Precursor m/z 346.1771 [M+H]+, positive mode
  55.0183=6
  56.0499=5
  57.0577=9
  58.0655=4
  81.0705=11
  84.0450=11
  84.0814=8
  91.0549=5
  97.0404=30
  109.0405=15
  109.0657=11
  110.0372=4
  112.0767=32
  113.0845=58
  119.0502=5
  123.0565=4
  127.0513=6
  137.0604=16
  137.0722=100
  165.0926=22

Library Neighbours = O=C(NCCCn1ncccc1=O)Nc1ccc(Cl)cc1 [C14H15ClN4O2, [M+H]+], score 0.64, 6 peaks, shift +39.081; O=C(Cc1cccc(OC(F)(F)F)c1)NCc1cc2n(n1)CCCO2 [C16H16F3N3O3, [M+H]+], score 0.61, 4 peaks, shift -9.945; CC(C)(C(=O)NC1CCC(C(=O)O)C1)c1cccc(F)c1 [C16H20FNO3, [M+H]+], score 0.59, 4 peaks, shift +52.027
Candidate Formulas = C11H29ClN5O3P (+0.5 ppm), C14H30F2NO2PS (-1.4 ppm), C10H25ClFN7O3 (+2.0 ppm), C18H23N3O4 (+2.8 ppm), C16H28FN3S2 (-3.0 ppm); 24 CHNOPSFCl formulas within 5 ppm
Formula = C18H23N3O4
Fragments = 165.0926 C10H13O2+, 137.0722 C7H9N2O+, 113.0845 C6H11NO+, 112.0767 C6H10NO+, 97.0404 C4H5N2O+
Rdbe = 9
Smiles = CCOc1ccc(OC(C)C(=O)NCCCn2ncccc2=O)cc1
Instrument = Orbitrap ID-X
Collision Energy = 60% (normalized)
